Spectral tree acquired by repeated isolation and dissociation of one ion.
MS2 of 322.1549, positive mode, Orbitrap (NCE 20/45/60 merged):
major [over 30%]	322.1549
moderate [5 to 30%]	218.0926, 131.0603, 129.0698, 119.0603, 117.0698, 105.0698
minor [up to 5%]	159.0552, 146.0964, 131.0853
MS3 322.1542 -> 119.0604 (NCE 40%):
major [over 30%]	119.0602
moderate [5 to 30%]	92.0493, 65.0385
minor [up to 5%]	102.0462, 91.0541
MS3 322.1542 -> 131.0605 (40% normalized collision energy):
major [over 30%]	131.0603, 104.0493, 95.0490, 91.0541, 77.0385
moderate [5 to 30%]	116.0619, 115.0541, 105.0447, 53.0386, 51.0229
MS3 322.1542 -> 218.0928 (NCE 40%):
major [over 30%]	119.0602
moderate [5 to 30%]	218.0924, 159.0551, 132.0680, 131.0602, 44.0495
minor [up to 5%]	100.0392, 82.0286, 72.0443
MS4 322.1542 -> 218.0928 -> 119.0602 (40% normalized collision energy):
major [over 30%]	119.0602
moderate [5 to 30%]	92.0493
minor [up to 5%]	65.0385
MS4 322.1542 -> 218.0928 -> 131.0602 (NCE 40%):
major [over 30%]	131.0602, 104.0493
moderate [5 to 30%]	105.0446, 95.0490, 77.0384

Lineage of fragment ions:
C19H20N3O2+ -(C12H13NO2)-> C7H7N2+
C19H20N3O2+ -(C11H13NO2)-> C8H7N2+
C19H20N3O2+ -(C8H8)-> C11H12N3O2+ -(C4H5NO2)-> C7H7N2+
C19H20N3O2+ -(C8H8)-> C11H12N3O2+ -(C3H5NO2)-> C8H7N2+
Question: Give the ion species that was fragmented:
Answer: [M+H]+
Question: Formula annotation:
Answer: C19H19N3O2
Question: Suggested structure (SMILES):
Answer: O=C(Cn1cnc2ccccc21)NCC1Cc2ccccc2CO1
